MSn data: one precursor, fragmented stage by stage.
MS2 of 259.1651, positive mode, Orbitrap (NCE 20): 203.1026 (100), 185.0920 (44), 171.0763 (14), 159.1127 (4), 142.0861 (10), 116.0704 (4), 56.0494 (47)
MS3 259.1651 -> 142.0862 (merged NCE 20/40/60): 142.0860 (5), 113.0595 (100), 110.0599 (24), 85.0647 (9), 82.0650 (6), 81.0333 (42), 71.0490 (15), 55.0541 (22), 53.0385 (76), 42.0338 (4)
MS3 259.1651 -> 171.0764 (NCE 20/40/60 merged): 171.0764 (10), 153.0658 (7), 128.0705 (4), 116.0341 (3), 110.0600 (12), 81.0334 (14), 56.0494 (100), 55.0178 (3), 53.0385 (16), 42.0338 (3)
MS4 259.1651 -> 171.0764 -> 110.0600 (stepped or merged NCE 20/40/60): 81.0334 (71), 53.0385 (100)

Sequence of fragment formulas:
C12H23N2O4+ -(C5H11NO2)-> C7H12NO2+
C12H23N2O4+ -(C5H12O)-> C7H11N2O3+ -(CH3NO2)-> C6H8NO+
1. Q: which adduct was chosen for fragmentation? [M+H]+
2. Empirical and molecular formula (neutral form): C12H22N2O4
3. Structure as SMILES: COC(=O)C1CN(C(=O)OC(C)(C)C)CCC1N
